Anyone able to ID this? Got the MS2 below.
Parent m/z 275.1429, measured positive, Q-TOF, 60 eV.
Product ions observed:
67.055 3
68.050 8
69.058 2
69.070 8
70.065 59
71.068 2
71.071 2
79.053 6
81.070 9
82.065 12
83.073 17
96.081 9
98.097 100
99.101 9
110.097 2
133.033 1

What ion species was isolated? [M+H]+
Proposed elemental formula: C12H22N2O3S
Write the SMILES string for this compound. CC1(C(=O)NC2CCCS(=O)(=O)C2)CCCNC1
